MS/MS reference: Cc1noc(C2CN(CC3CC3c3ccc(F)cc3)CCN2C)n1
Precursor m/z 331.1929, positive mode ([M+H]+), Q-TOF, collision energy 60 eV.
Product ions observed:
83.0297 7
109.0455 100 C7H6F+
121.0457 3 C8H6F+
127.0550 4
128.0627 6
129.0703 6 C10H9+
133.0457 7 C9H6F+
134.0534 15 C9H7F+
146.0536 2 C10H7F+
147.0614 5 C10H8F+
149.0770 7 C10H10F+
